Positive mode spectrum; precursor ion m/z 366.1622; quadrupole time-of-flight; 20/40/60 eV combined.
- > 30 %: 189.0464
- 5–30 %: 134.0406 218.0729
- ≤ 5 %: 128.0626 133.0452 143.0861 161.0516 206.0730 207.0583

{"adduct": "[M+H]+", "formula": "C21H20FN3O2", "groups": "amide, benzene ring, pyrazole, aryl fluoride", "smiles": "O=C(NCC1CCOC1c1ccccc1)c1cc(-c2ccc(F)cc2)[nH]n1"}
